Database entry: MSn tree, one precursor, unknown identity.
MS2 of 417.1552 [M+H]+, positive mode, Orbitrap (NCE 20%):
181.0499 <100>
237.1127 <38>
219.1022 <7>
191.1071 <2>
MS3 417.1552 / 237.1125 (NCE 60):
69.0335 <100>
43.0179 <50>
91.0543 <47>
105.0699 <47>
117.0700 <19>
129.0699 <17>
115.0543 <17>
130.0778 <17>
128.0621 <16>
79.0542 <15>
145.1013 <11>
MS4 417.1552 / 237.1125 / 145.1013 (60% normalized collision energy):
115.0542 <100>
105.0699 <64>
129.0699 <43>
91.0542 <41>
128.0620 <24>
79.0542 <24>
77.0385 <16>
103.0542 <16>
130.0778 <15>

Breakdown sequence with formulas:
C22H25O8+, minus C9H8O4 gives C13H17O4+, minus C2H4O4 gives C11H13+
{"formula": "C22H24O8", "class": "Organoheterocyclic compounds > Azaphilones", "smiles": "CC=CC1=CC2=C(CO1)C(=O)C(C)(O)C(OC(=O)c1c(O)cc(OC)c(O)c1C)C2"}
